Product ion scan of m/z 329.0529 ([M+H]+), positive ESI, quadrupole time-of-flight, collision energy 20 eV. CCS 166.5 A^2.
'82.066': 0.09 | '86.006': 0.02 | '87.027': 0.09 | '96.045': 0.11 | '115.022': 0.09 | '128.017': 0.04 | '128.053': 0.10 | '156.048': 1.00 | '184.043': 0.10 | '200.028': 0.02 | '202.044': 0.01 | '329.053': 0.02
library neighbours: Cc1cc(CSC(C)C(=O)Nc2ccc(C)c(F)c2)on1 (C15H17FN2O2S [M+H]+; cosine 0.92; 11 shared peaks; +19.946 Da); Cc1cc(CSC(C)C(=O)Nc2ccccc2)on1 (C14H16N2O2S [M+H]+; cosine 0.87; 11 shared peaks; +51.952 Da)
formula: C14H14ClFN2O2S
fragments: 184.043 C8H10NO2S+; 156.048 C7H10NOS+; 96.045 C5H6NO+
groups: amide; thioether; benzene ring; aryl fluoride; aryl chloride
smiles: Cc1cc(CSC(C)C(=O)Nc2ccc(F)cc2Cl)on1
